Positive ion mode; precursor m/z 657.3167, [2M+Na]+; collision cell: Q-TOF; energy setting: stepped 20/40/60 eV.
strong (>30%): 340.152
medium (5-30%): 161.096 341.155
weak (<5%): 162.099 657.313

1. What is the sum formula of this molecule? C18H23NO4
2. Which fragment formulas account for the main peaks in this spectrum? 340.152 C18H23NNaO4+
3. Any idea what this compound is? (1R,2S,3R)-5-[2-(2-methylphenyl)pyrrolidine-1-carbonyl]cyclohex-4-ene-1,2,3-triol
4. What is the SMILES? Cc1ccccc1C1CCCN1C(=O)C1=CC(O)C(O)C(O)C1
